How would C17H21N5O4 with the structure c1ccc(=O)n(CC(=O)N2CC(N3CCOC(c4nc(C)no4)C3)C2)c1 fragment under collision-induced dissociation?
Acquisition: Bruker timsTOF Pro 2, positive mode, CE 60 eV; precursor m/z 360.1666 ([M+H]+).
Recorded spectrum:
136.040 35
108.045 100
98.060 3
80.050 100
78.034 14
CCS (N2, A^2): 169.6
